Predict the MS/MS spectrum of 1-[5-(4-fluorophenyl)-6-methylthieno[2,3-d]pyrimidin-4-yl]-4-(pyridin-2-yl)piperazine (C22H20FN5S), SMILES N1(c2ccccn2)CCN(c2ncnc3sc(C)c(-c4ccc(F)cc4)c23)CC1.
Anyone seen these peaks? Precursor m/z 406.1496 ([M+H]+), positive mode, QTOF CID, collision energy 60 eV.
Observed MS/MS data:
| m/z | rel. int. |
|---|---|
| 78.034 | 32 |
| 121.076 | 35 |
| 147.092 | 37 |
| 189.018 | 14 |
| 216.028 | 24 |
| 242.031 | 19 |
| 243.038 | 32 |
| 286.081 | 100 |
CCS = 193.7
